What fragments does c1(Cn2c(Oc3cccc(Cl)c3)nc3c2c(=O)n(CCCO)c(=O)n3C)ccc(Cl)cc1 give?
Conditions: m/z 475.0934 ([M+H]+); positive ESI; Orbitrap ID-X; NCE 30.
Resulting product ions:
125.0148;100 <C7H6Cl+> | 457.0830;40 <C22H19Cl2N4O3+> | 429.0515;7 <C20H15Cl2N4O3+> | 447.0631;3
